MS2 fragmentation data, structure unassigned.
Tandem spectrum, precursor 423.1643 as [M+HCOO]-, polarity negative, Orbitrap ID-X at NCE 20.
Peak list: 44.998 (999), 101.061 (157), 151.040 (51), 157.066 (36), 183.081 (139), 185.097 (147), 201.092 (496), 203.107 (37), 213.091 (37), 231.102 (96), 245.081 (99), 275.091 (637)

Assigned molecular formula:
C20H26O7
Connectivity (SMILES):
C=C1C(=O)OC2C=C(CO)CCC=C(C=O)C(O)C(OC(=O)C(C)CC)C12
